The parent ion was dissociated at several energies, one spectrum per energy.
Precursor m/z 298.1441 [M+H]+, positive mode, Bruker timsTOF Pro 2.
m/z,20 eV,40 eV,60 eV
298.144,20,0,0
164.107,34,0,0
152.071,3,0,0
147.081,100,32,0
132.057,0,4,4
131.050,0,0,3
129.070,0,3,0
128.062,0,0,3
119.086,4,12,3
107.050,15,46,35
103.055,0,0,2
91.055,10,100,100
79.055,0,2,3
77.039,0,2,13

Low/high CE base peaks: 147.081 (C10H11O+) / 91.055 (C7H7+).
Assign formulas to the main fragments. 164.107 C10H14NO+, 147.081 C10H11O+, 119.086 C9H11+, 107.050 C7H7O+, 91.055 C7H7+, 77.039 C6H5+
Anyone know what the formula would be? C18H19NO3
Suggested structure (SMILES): CC(NC(=O)Cc1ccc(O)cc1)C1COc2ccccc21
Record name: N-[1-(2,3-dihydro-1-benzofuran-3-yl)ethyl]-2-(4-hydroxyphenyl)acetamide
